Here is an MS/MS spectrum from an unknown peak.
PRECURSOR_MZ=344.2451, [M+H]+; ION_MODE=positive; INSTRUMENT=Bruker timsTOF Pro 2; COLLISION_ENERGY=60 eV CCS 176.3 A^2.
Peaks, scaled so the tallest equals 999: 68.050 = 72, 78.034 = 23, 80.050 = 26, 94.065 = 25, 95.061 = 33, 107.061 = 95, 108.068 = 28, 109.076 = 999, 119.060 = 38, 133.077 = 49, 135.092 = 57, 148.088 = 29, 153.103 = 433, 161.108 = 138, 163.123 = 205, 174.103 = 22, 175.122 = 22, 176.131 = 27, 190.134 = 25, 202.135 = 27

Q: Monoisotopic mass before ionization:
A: 343.2372
Q: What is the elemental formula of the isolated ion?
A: C19H30N5O+
Q: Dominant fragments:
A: 163.123 C10H15N2+, 161.108 C10H13N2+, 153.103 C8H13N2O+, 135.092 C8H11N2+, 133.077 C8H9N2+, 109.076 C6H9N2+, 107.061 C6H7N2+, 68.050 C4H6N+
Q: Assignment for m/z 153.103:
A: C8H13N2O+
Q: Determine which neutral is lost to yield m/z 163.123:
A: C9H15N3O
Q: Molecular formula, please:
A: C19H29N5O
Q: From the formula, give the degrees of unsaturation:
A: 8
Q: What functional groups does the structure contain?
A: alcohol, secondary amine, aniline nitrogen, pyridine, piperidine, pyrazole
Q: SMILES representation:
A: Cc1nn(CCO)c(C)c1CNCc1ccnc(N2CCCCC2)c1
